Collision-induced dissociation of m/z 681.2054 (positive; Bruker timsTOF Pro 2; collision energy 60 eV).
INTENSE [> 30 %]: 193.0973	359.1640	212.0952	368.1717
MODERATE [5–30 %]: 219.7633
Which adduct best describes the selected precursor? [2M+Na]+
Which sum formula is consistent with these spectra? C15H20FNO4S
Precursor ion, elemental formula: C30H40F2N2NaO8S2+
Structure, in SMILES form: CC(c1cccc(F)c1)S(=O)(=O)CC(=O)NCC1CCCO1
